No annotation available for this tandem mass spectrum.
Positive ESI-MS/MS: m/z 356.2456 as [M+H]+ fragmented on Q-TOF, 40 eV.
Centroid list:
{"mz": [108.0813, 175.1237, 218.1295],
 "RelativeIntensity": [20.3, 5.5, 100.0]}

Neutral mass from [M+H]+: 356.2456 - 1.0073 = 355.2383 Da.
Note: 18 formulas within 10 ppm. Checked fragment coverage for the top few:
C17H30FN5O2 -0.1 ppm, 20%
C18H34N3O2P -1.5 ppm, 20%
C20H29N5O +3.1 ppm, 100%
C15H29F4N5 +6.8 ppm, 80%
Fragments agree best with C20H29N5O, which has 9 rings plus double bonds and a +3.1 ppm error.
Fragment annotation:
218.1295 C12H16N3O+, loss of C8H14N2
175.1237 C11H15N2+, loss of C9H15N3O
108.0813 C7H10N+, loss of C13H20N4O
Record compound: 3-[(1-ethyl-1H-pyrrol-3-yl)methyl]-3-methyl-1-{[1-(pyridin-4-yl)piperidin-4-yl]methyl}urea [C20H29N5O] CCn1ccc(CN(C)C(=O)NCC2CCN(c3ccncc3)CC2)c1
